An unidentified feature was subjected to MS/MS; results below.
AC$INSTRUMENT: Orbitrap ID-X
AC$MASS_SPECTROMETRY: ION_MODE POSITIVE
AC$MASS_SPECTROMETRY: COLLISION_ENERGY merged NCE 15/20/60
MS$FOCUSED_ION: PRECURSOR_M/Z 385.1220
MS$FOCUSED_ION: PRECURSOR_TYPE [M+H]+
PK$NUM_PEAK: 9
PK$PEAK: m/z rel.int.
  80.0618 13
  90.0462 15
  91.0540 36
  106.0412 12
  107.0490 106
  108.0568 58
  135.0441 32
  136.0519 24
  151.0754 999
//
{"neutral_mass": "384.1144", "precursor_ion": "C20H21N2O4S+", "fragments": "151.0754 C9H11O2+, 108.0568 C7H8O+, 107.0490 C7H7O+", "diagnostic_ions": "107.0490 = hydroxybenzyl; 91.0540 = benzyl/tropylium", "formula": "C20H20N2O4S", "rdbe": "12", "groups": "methoxy; secondary amine; benzene ring; thiazole", "smiles": "COc1ccc(CNCc2csc(-c3ccc4c(c3)OCO4)n2)cc1OC"}
